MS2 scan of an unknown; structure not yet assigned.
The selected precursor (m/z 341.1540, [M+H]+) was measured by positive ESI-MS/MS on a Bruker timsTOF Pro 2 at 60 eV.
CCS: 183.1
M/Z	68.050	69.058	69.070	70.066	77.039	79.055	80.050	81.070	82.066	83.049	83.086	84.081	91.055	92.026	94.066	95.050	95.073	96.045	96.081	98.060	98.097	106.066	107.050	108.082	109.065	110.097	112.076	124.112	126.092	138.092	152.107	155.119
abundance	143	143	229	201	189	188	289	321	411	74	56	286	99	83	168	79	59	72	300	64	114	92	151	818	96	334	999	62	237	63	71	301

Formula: C16H24N2O4S
Groups: amide, methoxy, tertiary amine, benzene ring, piperidine
Smiles: c1(S(=O)(=O)CCN2CCC(CC(N)=O)CC2)cccc(OC)c1
